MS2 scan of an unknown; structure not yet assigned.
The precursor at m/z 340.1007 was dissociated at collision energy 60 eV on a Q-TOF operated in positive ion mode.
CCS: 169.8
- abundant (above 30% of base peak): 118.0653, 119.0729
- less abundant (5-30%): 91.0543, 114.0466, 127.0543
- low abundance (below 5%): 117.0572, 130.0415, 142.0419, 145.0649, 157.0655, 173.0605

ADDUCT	[M+H]+
NEUTRAL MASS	339.0929
PRECURSOR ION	C19H18NO3S+
FRAGMENTS	119.0729 C8H9N+, 118.0653 C8H8N+, 91.0543 C7H7+
DIAGNOSTIC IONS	91.0543 = benzyl/tropylium
FORMULA	C19H17NO3S
RDBE	12
GROUPS	methoxy, aniline nitrogen, sulfonamide, benzene ring
SMILES	C1Cc2ccccc2N1S(=O)(=O)c1ccc(OC)c2ccccc12
NAME	1-[(4-methoxynaphthalen-1-yl)sulfonyl]-2,3-dihydro-1H-indole
